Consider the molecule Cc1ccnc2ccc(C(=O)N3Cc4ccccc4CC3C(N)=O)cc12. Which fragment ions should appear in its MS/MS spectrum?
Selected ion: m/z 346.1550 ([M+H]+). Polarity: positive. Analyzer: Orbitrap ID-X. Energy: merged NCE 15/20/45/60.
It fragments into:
tall (> 30 %): 142.065 [C10H8N+]; 143.073 [C10H9N+]; 144.081 [C10H10N+]; 346.155 [C21H20N3O2+]
medium (5–30 %): 170.060 [C11H8NO+]; 172.076 [C11H10NO+]; 187.087 [C11H11N2O+]
short (≤ 5 %): 175.063 [C10H9NO2+]
